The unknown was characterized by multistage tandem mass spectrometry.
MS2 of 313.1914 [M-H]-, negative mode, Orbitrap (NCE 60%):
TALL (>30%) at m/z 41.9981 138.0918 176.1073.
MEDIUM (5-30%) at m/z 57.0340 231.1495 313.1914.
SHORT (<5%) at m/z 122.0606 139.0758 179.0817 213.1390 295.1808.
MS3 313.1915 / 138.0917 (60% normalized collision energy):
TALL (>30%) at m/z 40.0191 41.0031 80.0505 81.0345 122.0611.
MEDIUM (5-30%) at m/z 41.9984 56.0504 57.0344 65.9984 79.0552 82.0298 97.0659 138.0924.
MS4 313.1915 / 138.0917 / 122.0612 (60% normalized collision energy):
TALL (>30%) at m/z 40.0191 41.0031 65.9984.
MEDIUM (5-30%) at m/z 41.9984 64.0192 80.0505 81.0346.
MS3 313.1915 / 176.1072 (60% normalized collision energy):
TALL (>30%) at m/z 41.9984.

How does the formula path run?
C19H25N2O2-, minus C11H13NO gives C8H12NO-, minus CH4 gives C7H8NO-
C19H25N2O2-, minus C8H11NO gives C11H14NO-
Formula:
C19H26N2O2
What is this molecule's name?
4-tert-butyl-N'-(5,5-dimethyl-3-oxo-1-cyclohexen-1-yl)benzohydrazide
Annotation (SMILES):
CC1(C)CC(=O)C=C(NNC(=O)c2ccc(C(C)(C)C)cc2)C1
